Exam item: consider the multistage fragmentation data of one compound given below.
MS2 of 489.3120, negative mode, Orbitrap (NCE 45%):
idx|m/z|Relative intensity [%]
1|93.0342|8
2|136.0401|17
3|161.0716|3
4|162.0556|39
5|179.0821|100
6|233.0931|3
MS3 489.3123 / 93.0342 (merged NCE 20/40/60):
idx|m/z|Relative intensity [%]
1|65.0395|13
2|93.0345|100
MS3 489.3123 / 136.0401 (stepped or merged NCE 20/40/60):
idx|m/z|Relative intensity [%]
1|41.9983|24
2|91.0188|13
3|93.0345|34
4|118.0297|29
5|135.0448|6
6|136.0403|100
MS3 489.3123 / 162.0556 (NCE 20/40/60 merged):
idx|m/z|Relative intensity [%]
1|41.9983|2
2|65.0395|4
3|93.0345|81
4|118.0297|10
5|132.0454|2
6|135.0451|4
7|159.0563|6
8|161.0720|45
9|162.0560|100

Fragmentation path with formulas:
C31H41N2O3-, minus C25H36N2O2 gives C6H5O-
C31H41N2O3-, minus C24H35NO gives C7H6NO2-
C31H41N2O3-, minus C22H33NO gives C9H8NO2-
Adduct	[M-H]-
Formula	C31H42N2O3
Smiles	C(C=CCC=CCC)C=CCC=CCC=CCC=CCCC(=O)NCCNC(=O)c1ccccc1O
Name	Edasalonexent
